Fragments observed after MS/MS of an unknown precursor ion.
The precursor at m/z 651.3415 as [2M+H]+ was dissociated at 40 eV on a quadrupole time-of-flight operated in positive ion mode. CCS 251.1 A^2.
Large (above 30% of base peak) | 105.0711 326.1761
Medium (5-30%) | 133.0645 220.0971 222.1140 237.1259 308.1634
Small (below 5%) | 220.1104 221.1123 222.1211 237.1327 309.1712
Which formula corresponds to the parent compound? C20H23NO3. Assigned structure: Cc1ccc(CN(CCO)C(=O)C2OCCc3ccccc32)cc1.
